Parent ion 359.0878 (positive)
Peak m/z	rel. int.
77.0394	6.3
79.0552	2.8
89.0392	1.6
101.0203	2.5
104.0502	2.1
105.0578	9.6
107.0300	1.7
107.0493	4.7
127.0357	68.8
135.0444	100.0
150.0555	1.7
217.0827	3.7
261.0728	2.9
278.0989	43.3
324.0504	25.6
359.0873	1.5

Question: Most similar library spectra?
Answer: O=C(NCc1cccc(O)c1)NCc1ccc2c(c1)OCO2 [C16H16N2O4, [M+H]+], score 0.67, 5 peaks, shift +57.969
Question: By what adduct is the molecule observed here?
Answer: [M+NH4]+
Question: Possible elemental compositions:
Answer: C12H14F3NO5S (-1.5 ppm), C15H13F2NO4S (+1.9 ppm), C11H12N5O6P (+4.3 ppm), C8H16ClF3N3O4P (+6.1 ppm), C13H19Cl2FNO2P (+7.4 ppm); 100 CHNOPSFCl formulas within 10 ppm
Question: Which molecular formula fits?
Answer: C15H13F2NO4S
Question: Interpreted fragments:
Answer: 324.0504 C15H12F2NO3S+, 135.0444 C8H7O2+, 127.0357 C7H5F2+
Question: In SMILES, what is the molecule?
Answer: O=C(O)c1cccc(CNS(=O)(=O)Cc2c(F)cccc2F)c1
Question: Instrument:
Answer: Bruker timsTOF Pro 2
Question: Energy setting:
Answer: stepped 20/40/60 eV
Question: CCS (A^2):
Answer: 245.8
